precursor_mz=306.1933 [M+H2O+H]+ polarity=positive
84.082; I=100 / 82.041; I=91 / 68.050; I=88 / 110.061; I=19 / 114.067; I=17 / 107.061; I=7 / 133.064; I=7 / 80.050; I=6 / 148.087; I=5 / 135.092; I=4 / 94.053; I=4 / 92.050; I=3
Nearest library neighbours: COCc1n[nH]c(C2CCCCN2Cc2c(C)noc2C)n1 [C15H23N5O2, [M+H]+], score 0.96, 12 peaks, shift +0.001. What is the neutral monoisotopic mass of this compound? 287.1746. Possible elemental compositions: C7H23ClFN9 (+2.0 ppm), C15H21N5O (+3.0 ppm), C14H26ClN3O (-3.4 ppm), C9H23F2N5O3 (-5.0 ppm), C12H25N5OS (-8.8 ppm); 10 CHNOPSFCl formulas within 10 ppm. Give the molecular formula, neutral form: C15H21N5O. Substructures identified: urea; benzene ring. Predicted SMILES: CCCC(NC(=O)NCc1ncnn1C)c1ccccc1. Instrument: Bruker timsTOF Pro 2. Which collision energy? 60 eV. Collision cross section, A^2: 173.4.
